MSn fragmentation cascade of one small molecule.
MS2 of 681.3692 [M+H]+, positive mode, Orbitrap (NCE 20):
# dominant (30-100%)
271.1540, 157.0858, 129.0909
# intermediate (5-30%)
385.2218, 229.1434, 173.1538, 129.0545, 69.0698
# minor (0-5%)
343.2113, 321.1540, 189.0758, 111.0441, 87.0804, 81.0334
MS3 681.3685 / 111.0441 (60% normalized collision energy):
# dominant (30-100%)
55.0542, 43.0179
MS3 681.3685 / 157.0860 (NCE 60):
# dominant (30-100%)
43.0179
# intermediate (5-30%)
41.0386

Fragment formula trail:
C32H57O15+, minus C26H50O13 gives C6H7O2+
C32H57O15+, minus C24H44O12 gives C8H13O3+
FORMULA: C32H56O15
CLASS: Organic acids and derivatives > Peptidomimetics > Depsipeptides
SMILES: CCC(C)C(OC(C)=O)C(=O)OC(C(=O)OC(C(=O)OC(C(=O)OCC(O)C(O)C(O)C(O)CO)C(C)CC)C(C)CC)C(C)CC
